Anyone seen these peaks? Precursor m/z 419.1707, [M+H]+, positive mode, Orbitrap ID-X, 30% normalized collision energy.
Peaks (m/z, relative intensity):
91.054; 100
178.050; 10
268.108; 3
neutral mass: 418.1641
fragments: 178.050 C9H8NO3+; 91.054 C7H7+
diagnostic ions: 91.054 = benzyl/tropylium
formula: C23H22N4O4
smiles: O=C(NCc1ccc(C(=O)N2CCc3c(nc[nH]c3=O)C2)cc1)OCc1ccccc1
